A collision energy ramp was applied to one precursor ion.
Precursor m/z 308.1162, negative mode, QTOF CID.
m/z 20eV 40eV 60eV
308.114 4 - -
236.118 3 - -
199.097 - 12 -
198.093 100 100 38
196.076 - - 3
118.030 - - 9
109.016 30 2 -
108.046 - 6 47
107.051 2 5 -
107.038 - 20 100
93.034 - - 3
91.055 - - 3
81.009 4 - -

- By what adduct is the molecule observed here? [M-H]-
- Interpreted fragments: 198.093 C13H12NO-; 109.016 C3HN4O-; 108.046 C6H6NO-
- What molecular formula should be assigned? C16H15N5O2
- Any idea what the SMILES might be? Cc1ccc(Oc2ccccc2NC(=O)Cn2cnnn2)cc1
